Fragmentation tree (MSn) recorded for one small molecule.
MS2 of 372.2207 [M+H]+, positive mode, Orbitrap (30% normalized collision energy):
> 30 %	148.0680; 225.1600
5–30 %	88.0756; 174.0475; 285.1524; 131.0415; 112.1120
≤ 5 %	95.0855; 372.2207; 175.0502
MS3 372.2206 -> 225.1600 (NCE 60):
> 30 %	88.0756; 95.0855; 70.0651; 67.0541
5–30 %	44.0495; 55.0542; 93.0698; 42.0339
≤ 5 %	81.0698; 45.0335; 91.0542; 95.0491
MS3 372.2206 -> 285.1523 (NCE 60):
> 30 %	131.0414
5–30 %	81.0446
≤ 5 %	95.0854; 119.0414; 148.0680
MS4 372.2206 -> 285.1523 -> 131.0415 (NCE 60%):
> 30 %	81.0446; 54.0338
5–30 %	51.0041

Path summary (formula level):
C17H28F2N5O2+ -(C5H7F2N3)-> C12H21N2O2+
C17H28F2N5O2+ -(C4H9NO)-> C13H19F2N4O+ -(C8H14N2O)-> C5H5F2N2+
1. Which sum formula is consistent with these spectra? C17H27F2N5O2
2. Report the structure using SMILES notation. O=C(NCc1nccn1C(F)F)NCC1(N2CCOCC2)CCCCC1
